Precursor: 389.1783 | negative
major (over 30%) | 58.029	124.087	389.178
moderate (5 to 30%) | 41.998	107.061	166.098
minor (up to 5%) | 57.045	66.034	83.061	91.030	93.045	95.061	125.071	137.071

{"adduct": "[M-H]-", "candidate_formulas": "C23H23FN4O (0.0 ppm), C22H27FO5 (+3.4 ppm), C13H24F2N10S (-4.7 ppm); 47 CHNOPSFCl formulas within 5 ppm", "formula": "C23H23FN4O", "fragments": "124.087 C6H10N3-; 107.061 C6H7N2-; 58.029 C2H4NO-", "diagnostic_ions": "41.998 = cyanate", "smiles": "Cn1cc(CCNC(=O)CCc2c(-c3ccccc3)[nH]c3ccc(F)cc23)cn1", "instrument": "Orbitrap ID-X", "collision_energy": "NCE 20/45/60 merged"}
